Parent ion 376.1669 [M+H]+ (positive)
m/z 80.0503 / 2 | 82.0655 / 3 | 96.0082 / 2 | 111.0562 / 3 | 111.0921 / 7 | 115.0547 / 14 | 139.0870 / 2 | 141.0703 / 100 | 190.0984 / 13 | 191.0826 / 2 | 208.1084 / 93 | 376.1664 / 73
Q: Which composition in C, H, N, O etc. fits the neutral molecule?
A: C22H21N3O3
Q: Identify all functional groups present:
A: amide; benzene ring; pyrrolidine
Q: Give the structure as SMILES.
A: O=C(Cc1cccc2ccccc12)N1CC2CN(C(=O)c3ccon3)CC2C1
Q: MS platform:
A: Bruker timsTOF Pro 2
Q: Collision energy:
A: 20/40/60 eV combined
Q: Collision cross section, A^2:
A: 185.2
